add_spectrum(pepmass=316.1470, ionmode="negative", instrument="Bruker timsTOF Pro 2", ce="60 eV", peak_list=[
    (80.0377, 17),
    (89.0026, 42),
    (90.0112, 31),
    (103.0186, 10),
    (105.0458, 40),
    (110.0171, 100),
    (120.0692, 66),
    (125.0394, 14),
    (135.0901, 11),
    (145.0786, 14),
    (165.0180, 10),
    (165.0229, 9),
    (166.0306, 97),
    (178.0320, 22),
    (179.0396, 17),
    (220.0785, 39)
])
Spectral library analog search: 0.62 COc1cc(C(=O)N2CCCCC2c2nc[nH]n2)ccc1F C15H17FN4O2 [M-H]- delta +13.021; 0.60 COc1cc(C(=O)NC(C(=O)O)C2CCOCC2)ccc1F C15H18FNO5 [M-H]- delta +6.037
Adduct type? [M-H]-
Which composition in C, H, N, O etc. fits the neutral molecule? C17H20FN3O2
Give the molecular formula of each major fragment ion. 166.0306 C8H5FNO2-; 120.0692 C7H8N2-; 89.0026 C6HO-
Write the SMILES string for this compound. COc1cc(C(=O)N2CCC(Cc3ncc[nH]3)CC2)ccc1F
